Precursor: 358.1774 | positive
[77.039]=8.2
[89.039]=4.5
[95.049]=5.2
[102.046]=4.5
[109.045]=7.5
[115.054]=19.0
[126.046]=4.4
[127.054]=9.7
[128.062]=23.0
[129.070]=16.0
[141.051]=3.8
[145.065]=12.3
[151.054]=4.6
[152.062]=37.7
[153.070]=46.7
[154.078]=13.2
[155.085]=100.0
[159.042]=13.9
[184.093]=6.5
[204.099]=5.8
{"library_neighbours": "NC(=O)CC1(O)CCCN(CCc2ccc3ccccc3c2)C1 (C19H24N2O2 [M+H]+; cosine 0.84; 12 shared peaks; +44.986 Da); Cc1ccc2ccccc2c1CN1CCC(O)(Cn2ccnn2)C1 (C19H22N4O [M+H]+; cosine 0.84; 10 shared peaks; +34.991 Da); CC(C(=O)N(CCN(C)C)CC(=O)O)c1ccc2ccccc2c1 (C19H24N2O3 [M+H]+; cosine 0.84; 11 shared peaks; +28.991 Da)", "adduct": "[M+H]+", "neutral_mass": "357.1704", "formula": "C22H22F3N", "diagnostic_ions": "77.039 = phenyl", "smiles": "CC(NCCCc1cccc(C(F)(F)F)c1)c1cccc2ccccc12", "name": "Cinacalcet", "instrument": "Orbitrap ID-X, MSn scans merged into one pseudo-MS2", "collision_energy": "stepped or merged NCE 15/20/40/60"}
